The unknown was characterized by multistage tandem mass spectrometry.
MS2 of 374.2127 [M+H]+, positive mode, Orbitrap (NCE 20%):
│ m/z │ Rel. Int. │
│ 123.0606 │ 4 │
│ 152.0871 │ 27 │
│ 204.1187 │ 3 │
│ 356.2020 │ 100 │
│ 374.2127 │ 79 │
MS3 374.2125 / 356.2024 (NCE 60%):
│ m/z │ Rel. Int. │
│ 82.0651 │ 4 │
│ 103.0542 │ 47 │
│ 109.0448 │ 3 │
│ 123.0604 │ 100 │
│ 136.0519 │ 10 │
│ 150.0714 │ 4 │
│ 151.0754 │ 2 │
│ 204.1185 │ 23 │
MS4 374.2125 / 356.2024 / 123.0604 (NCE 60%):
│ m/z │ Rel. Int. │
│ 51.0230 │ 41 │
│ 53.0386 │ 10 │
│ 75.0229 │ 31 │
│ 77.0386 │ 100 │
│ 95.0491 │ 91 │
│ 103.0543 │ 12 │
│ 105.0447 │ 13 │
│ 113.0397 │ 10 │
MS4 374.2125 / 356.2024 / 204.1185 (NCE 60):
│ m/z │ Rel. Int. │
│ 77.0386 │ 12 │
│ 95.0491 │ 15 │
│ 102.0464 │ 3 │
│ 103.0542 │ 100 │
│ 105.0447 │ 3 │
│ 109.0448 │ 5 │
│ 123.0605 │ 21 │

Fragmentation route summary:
C22H29FNO3+, minus H2O gives C22H27FNO2+, minus C14H19NO2 gives C8H8F+
C22H29FNO3+, minus H2O gives C22H27FNO2+, minus C9H12O2 gives C13H15FN+
What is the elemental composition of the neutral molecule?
C22H28FNO3
Compound:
Volinanserin
What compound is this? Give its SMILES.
COc1cccc(C(O)C2CCN(CCc3ccc(F)cc3)CC2)c1OC
